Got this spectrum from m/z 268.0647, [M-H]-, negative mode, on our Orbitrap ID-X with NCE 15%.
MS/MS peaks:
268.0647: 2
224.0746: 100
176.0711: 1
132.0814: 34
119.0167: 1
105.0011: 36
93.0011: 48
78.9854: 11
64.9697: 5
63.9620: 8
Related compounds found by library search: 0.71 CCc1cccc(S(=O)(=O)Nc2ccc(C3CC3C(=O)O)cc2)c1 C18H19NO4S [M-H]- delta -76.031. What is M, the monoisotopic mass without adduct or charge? 269.0722. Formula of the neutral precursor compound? C12H15NO4S. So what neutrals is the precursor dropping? CO2 (carbon dioxide) to 224.0746. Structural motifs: carboxylic acid; sulfone; tertiary amine; benzene ring. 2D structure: O=C(O)C(c1ccccc1)N1CCS(=O)(=O)CC1.
